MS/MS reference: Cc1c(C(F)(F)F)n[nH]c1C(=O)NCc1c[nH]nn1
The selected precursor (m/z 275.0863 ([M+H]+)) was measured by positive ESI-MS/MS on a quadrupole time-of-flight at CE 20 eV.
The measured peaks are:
Large (30-100%): 177.0279 [C6H4F3N2O+],194.0542 [C6H7F3N3O+],230.0545,275.0871 [C9H10F3N6O+]. Medium (5-30%): 99.0672 [C3H7N4+],176.0437 [C6H5F3N3+],218.0544,229.0703,257.0763 [C9H8F3N6+]. Small (0-5%): 82.0408,202.0596,247.0805.
CCS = 158.7
